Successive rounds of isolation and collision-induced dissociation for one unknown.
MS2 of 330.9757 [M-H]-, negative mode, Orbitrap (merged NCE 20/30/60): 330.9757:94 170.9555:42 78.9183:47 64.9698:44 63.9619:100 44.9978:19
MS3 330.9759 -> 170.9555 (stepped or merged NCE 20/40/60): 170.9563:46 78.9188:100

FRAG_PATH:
C11H12BrN2O3S- -(C6H8O3S)-> C5H4BrN2-
1. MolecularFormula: C11H13BrN2O3S
2. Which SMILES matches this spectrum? O=C(CC1CCS(=O)(=O)C1)Nc1ccc(Br)cn1
3. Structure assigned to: N-(5-bromopyridin-2-yl)-2-(1,1-dioxo-1lambda6-thiolan-3-yl)acetamide
